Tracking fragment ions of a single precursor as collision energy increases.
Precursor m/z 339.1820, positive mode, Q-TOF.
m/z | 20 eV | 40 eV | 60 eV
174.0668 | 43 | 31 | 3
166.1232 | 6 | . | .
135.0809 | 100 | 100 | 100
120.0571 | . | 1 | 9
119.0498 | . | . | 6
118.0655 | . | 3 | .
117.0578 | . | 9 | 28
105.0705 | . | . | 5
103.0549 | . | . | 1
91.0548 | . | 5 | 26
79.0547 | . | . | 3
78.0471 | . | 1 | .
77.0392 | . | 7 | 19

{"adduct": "[M+H]+", "formula": "C19H22N4O2", "name": "5-({[(4-methoxy-3-methylphenyl)methyl](methyl)amino}methyl)-1-phenyl-1H-1,2,3-triazol-4-ol", "smiles": "COc1ccc(CN(C)Cc2c(O)nnn2-c2ccccc2)cc1C"}
